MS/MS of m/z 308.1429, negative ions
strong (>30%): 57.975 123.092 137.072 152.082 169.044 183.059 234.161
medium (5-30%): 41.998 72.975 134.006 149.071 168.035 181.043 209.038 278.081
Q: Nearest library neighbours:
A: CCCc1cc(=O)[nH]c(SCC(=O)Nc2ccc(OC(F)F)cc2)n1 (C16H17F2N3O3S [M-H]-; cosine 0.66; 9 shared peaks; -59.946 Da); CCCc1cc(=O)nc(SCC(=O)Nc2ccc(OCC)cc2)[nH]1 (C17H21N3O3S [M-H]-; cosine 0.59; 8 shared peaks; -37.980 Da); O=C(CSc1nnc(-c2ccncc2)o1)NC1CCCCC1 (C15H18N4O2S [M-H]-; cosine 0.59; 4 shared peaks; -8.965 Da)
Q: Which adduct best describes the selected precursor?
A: [M-H]-
Q: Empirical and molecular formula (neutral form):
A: C15H23N3O2S
Q: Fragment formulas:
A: 209.038 C9H9N2O2S-; 183.059 C8H11N2OS-; 169.044 C7H9N2OS-; 168.035 C7H8N2OS-; 137.072 C7H9N2O-; 72.975 C2HOS-; 57.975 CNS-; 41.998 CNO-
Q: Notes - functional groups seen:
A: amide; thioether; pyrimidine
Q: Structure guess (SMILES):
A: CCc1c(C)[nH]c(SCC(=O)NC2CCCCC2)nc1=O
Q: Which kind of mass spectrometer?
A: Orbitrap ID-X
Q: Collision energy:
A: NCE 60
